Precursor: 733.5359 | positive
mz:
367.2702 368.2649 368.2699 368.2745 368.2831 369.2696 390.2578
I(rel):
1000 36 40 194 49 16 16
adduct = [2M+H]+
neutral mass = 366.2631
formula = C19H34N4O3
instrument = Bruker timsTOF Pro 2
collision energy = 20 eV
